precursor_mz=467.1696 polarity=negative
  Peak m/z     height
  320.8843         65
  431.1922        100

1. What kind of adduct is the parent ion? [M+Cl]-
2. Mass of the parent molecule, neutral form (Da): 432.2009
3. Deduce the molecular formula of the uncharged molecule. C21H28N4O6
4. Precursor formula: C21H28ClN4O6-
5. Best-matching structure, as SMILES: Cc1c(CC(=O)NCCCCC(NC(=O)C(C)N)C(=O)O)c(=O)oc2cc(N)ccc12
6. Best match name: D-Ala-Lys-AMCA
7. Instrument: Orbitrap ID-X
8. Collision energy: merged NCE 15/20/60
